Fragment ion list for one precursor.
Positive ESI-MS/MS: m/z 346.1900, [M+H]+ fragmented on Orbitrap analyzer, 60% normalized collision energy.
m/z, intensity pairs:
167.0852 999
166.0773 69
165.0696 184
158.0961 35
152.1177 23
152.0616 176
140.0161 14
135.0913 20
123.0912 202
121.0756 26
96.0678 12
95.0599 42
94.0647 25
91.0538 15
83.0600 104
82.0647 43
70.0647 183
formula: C22H23N3O
name: 1-{3-[(2-methyl-1H-imidazol-1-yl)methyl]azetidin-1-yl}-2,2-diphenylethan-1-one
smiles: Cc1nccn1CC1CN(C(=O)C(c2ccccc2)c2ccccc2)C1
